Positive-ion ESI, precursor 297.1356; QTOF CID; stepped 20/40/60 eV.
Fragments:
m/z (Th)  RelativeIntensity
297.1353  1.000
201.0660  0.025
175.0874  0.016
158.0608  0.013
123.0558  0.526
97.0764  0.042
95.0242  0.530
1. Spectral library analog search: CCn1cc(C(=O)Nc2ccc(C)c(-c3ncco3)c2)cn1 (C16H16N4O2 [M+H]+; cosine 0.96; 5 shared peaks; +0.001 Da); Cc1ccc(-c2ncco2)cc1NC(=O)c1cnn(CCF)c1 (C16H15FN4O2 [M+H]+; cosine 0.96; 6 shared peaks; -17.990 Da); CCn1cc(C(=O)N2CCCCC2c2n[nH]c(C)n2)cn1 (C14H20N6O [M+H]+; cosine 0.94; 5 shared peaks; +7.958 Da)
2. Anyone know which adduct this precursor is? [M+H]+
3. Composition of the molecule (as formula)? C16H16N4O2
4. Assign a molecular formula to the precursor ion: C16H17N4O2+
5. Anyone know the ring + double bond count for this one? 11
6. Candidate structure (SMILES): Cc1ccc(-c2ncco2)cc1NC(=O)c1cnn(CC)c1
